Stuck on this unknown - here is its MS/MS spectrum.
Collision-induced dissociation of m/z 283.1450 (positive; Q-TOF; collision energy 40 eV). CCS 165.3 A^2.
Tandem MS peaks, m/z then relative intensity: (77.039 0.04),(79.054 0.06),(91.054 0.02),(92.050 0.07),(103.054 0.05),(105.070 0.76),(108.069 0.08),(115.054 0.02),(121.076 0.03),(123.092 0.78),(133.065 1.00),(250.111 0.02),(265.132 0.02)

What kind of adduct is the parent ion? [M+H]+. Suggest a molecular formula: C17H18N2O2. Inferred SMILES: Cc1cccc(N(C)C(=O)C2CCOc3ccccc32)n1.
